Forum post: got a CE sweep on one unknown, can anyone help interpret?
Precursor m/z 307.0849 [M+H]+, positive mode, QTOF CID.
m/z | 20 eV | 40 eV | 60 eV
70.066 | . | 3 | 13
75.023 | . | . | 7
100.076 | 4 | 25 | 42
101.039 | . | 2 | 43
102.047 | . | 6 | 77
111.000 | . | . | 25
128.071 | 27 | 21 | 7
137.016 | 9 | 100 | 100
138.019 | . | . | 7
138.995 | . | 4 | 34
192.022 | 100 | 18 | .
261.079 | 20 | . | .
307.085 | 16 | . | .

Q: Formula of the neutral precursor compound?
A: C15H15ClN2O3
Q: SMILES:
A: Clc1cccc(-c2cnc(CN3CCCC3C(=O)O)o2)c1
Q: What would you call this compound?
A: (2R)-1-{[5-(3-chlorophenyl)-1,3-oxazol-2-yl]methyl}pyrrolidine-2-carboxylic acid
